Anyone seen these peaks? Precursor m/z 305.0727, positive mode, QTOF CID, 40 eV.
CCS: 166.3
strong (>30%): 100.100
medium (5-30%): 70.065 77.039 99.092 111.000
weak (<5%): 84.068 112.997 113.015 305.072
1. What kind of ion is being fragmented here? [M+H]+
2. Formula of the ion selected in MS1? C12H18ClN2O3S+
3. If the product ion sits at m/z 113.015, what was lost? C6H12N2O3S
4. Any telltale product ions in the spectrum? 77.039 = phenyl
5. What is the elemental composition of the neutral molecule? C12H17ClN2O3S
6. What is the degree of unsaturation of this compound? 5
7. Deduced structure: C1CN(C)CCN1S(=O)(=O)c1cc(Cl)ccc1OC
